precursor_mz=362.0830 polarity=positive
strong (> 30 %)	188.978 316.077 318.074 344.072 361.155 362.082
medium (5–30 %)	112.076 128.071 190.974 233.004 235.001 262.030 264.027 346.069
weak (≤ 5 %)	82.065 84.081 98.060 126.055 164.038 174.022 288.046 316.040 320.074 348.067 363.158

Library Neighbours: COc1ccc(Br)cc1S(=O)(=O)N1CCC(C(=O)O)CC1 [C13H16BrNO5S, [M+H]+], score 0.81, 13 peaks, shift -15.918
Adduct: [M+H]+
Formula: C15H20ClNO5S
Smiles: CCOc1cc(C)c(Cl)cc1S(=O)(=O)N1CCC(C(=O)O)CC1
Instrument: Bruker timsTOF Pro 2
Collision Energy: 20 eV
Ccs: 177.7
